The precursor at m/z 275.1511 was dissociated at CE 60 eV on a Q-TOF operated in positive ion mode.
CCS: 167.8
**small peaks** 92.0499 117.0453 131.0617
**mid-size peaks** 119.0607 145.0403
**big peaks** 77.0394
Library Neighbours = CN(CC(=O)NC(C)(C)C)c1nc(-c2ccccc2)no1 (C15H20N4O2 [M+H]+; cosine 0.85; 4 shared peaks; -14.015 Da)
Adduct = [M+H]+
Candidate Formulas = C9H21F3N4S (-0.3 ppm), C12H23N2O3P (-2.9 ppm), C14H18N4O2 (+3.1 ppm), C9H18F4N4O (+7.8 ppm), C11H22N4O2S (-9.2 ppm); 13 CHNOPSFCl formulas within 10 ppm
Formula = C14H18N4O2
Diagnostic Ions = 77.0394 = phenyl
Groups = amide; benzene ring
Name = N-tert-butyl-2-[(3-phenyl-1,2,4-oxadiazol-5-yl)amino]acetamide
Smiles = CC(C)(C)NC(=O)CNc1nc(-c2ccccc2)no1
